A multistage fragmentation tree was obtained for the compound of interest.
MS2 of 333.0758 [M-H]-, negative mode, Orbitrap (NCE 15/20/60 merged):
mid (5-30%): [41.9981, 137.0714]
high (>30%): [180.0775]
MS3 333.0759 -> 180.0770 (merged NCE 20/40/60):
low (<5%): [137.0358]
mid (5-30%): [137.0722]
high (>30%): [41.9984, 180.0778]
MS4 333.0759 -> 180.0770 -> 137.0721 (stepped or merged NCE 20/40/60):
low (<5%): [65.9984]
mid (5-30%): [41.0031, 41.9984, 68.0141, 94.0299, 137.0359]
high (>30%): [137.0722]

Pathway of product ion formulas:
C15H14ClN4O3- -(C7H4ClNO)-> C8H10N3O2- -(CHNO)-> C7H9N2O-
Best-fit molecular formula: C15H15ClN4O3. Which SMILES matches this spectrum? O=C(Nc1ccccc1Cl)N1CCC(c2cc(=O)[nH]c(=O)[nH]2)C1. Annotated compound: N-(2-chlorophenyl)-3-(2,6-dioxo-1,2,3,6-tetrahydropyrimidin-4-yl)pyrrolidine-1-carboxamide.
